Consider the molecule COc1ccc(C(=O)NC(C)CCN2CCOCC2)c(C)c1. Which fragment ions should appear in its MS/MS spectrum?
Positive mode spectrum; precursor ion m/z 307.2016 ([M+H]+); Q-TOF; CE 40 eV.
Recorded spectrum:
>30%:
149.061 [C9H9O2+]
5-30%:
121.065 [C8H9O+] / 220.134 [C13H18NO2+]
<5%:
91.055 [C7H7+]
